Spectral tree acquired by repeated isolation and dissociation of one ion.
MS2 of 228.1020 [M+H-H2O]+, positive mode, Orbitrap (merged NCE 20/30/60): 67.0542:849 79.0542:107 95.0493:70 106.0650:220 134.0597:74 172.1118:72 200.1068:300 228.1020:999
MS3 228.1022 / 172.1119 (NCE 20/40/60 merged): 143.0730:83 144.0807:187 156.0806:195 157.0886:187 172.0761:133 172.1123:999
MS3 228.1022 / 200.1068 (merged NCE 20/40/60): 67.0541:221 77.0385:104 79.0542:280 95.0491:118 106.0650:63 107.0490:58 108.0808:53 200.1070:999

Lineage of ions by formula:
C14H14NO2+, minus C2O2 gives C12H14N+
C14H14NO2+, minus CO gives C13H14NO+
{"formula": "C14H15NO3", "smiles": "Cc1ccc(NC(=O)C2CC=CC2)cc1C(=O)O"}
